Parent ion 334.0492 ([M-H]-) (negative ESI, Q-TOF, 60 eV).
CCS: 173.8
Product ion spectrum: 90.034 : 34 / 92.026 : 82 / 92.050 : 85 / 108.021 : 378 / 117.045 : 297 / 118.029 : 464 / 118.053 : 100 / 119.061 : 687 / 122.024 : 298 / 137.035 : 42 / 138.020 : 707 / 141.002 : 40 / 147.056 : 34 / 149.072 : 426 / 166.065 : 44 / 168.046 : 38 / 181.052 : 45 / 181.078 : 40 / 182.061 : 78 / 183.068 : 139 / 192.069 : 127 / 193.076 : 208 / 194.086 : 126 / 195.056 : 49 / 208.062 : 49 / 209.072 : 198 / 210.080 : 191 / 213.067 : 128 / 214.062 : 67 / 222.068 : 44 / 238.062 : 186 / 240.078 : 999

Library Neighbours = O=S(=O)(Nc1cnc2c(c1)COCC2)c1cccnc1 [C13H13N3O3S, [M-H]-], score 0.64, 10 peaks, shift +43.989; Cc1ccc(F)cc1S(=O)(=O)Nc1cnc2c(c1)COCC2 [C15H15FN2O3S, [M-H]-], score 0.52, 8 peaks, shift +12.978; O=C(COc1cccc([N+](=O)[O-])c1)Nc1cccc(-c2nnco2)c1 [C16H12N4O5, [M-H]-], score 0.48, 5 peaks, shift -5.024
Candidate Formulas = C14H10FN3O6 (+3.3 ppm), C14H13N3O5S (-3.3 ppm), C12H15ClF5NS (+9.2 ppm); 94 CHNOPSFCl formulas within 10 ppm
Formula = C14H13N3O5S
Name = 4-nitro-N-{5H,7H,8H-pyrano[4,3-b]pyridin-3-yl}benzene-1-sulfonamide
Smiles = O=[N+]([O-])c1ccc(S(=O)(=O)Nc2cnc3c(c2)COCC3)cc1
